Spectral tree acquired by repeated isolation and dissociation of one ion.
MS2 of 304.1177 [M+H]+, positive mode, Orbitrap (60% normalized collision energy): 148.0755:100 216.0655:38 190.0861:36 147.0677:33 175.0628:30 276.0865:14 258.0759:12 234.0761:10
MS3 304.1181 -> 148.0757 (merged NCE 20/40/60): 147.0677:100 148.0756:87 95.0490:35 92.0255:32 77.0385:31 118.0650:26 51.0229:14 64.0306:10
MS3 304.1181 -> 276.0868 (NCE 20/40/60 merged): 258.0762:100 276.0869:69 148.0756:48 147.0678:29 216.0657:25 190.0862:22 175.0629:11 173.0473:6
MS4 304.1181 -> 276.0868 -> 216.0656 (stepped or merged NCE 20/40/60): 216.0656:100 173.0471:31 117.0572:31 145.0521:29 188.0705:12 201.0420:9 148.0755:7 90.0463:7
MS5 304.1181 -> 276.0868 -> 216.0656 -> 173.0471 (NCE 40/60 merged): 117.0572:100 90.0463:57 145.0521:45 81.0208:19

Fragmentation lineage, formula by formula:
C16H18NO5+ -(C2H4)-> C14H14NO5+ -(C2H4O2)-> C12H10NO3+ -(C2H3O)-> C10H7NO2+
{"formula": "C16H17NO5", "smiles": "CCOC(=O)c1c(O)cc(=O)n(-c2ccc(OC)cc2)c1C"}
